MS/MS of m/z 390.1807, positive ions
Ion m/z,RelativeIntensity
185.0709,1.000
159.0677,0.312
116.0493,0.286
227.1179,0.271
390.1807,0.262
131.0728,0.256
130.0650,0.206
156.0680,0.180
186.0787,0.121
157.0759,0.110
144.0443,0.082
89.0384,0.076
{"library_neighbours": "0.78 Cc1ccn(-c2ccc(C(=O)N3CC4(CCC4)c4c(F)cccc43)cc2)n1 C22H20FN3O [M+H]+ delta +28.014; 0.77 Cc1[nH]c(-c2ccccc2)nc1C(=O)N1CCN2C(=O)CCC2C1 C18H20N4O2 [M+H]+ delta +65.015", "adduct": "[M+H]+", "formula": "C23H23N3O3", "smiles": "CC(=O)c1ccc(NC(=O)COc2cccc3ccc(N4CCCC4)nc23)cc1", "instrument": "Orbitrap ID-X, MSn scans merged into one pseudo-MS2", "collision_energy": "stepped or merged NCE 20/40/45/60"}
